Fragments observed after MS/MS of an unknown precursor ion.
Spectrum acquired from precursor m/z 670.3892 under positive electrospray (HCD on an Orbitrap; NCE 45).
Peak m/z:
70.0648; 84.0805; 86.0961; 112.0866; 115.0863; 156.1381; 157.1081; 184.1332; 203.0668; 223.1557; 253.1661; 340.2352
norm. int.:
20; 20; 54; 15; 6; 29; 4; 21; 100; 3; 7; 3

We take [M+H]+, so the intact neutral weighs 670.3892 - 1.0073 = 669.3819 Da.
201 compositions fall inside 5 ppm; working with C35H49F2N7O4 (+0.8 ppm; RDBE 14).
Explained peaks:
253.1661 C12H21N4O2+, loss of C23H29F2N3O2
203.0668 C13H9F2+, loss of C22H41N7O4
184.1332 C10H18NO2+, loss of C25H32F2N6O2
157.1081 C6H13N4O+, loss of C29H37F2N3O3
156.1381 C9H18NO+, loss of C26H32F2N6O3
112.0866 C5H10N3+, loss of C30H40F2N4O4
86.0961 C5H12N+, loss of C30H38F2N6O4
84.0805 C5H10N+, loss of C30H40F2N6O4
70.0648 C4H8N+, loss of C31H42F2N6O4
Here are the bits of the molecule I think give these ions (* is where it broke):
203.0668 *C(c1ccc(F)cc1)c1ccc(F)cc1
184.1332 *C(=O)C(CC)(CC)NC(=O)C(C)C
156.1381 *C(CC)(CC)NC(=O)C(C)C
112.0866 *C(*)CCCN=C(N)N
Answer: C35H49F2N7O4, C(CCC(NC(=O)C(CC)(CC)NC(=O)C(C)C)C(=O)NC1(C(=O)NC(c2ccc(F)cc2)c2ccc(F)cc2)CCCC1)N=C(N)N
What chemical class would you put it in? Carboxylic acids and derivatives / Amino acids, peptides, and analogues
